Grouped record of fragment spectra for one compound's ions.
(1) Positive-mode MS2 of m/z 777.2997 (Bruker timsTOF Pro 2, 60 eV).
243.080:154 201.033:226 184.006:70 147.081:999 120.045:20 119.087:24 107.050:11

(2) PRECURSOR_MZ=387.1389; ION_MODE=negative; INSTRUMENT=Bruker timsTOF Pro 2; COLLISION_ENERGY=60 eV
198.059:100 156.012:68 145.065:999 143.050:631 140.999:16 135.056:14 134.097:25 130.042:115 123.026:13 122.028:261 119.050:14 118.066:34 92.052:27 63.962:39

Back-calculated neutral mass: 388.1462 from 777.2997 as [2M+H]+, 388.1462 from 387.1389 as [M-H]-.
1. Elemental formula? C20H24N2O4S
2. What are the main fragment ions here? from the [2M+H]+ precursor, 201.033 C7H9N2O3S+; 184.006 C7H6NO3S+; 147.081 C10H11O+
3. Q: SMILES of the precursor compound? CC(C)NS(=O)(=O)c1cccc(C(=O)NC2CCCc3c(O)cccc32)c1
